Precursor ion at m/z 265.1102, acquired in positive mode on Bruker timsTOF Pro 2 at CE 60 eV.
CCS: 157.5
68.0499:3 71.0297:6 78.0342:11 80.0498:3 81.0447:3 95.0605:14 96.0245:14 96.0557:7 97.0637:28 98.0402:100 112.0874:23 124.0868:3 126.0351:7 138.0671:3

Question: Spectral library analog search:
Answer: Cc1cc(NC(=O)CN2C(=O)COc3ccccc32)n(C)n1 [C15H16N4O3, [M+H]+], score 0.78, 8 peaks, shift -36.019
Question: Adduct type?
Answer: [M+H]+
Question: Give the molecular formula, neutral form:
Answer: C12H13FN4O2
Question: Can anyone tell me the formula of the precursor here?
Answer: C12H14FN4O2+
Question: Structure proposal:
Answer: Cc1cc(NC(=O)Cn2cc(F)ccc2=O)n(C)n1
